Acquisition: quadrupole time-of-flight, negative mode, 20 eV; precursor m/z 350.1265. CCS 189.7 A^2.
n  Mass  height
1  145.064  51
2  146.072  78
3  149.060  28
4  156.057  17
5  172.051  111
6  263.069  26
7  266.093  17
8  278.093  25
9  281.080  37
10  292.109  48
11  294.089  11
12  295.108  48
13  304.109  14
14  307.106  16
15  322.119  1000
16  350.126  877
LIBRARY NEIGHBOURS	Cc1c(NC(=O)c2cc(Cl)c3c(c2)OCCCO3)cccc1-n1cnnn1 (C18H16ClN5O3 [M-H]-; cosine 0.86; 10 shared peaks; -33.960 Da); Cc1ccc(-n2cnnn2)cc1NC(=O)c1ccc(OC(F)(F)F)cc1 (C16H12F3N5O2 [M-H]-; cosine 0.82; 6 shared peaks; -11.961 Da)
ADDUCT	[M-H]-
CANDIDATE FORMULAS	C18H17N5O3 (+1.8 ppm), C16H14FN9 (-5.2 ppm), C11H22FN7OS2 (+7.5 ppm), C9H24F2N5O3PS (+9.2 ppm); 66 CHNOPSFCl formulas within 10 ppm
FORMULA	C18H17N5O3
RDBE	13
SMILES	Cc1c(NC(=O)c2ccc3c(c2)OCCCO3)cccc1-n1cnnn1
